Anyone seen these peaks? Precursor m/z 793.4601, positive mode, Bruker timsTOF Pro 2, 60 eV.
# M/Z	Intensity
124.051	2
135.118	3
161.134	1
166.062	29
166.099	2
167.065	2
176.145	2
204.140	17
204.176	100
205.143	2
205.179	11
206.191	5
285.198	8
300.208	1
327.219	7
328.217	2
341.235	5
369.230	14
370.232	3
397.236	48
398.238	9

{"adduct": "[2M+H]+", "formula": "C21H28N6O2", "precursor_ion": "C42H57N12O4+", "smiles": "Cc1nc(Cn2cc(C(=O)N3CCC4(CC3)C3CC5CC(C3)CC4C5)nn2)no1"}
